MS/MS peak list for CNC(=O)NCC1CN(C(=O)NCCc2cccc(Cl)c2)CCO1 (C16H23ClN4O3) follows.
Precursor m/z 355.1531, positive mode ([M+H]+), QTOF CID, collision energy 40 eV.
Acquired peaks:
70.0286 28 C3H4NO+
70.0653 22 C4H8N+
74.0601 92 C3H8NO+
82.0650 35 C5H8N+
88.0752 30 C4H10NO+
98.0601 566 C5H8NO+
100.0759 153 C5H10NO+
117.1023 126 C5H13N2O+
125.0717 42 C6H9N2O+
139.0309 91 C8H8Cl+
143.0820 999 C6H11N2O2+
169.0613 72 C7H9N2O3+
